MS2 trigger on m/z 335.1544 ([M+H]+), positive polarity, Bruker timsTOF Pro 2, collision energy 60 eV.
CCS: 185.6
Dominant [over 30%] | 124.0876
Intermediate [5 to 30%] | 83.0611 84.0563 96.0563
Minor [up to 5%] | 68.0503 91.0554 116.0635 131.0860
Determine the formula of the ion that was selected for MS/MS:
C16H23N4O2S+
Identify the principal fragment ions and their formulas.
124.0876 C6H10N3+, 91.0554 C7H7+, 84.0563 C3H6N3+
How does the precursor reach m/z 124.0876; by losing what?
C10H13NO2S
Notable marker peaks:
91.0554 = benzyl/tropylium
Which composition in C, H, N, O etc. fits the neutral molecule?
C16H22N4O2S
DBE:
8
Anyone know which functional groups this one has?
sulfonamide; benzene ring
Output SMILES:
Cc1nc(C(C)(C)NS(=O)(=O)c2ccc3c(c2)CCCC3)n[nH]1
Name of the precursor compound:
N-[2-(5-methyl-1H-1,2,4-triazol-3-yl)propan-2-yl]-5,6,7,8-tetrahydronaphthalene-2-sulfonamide
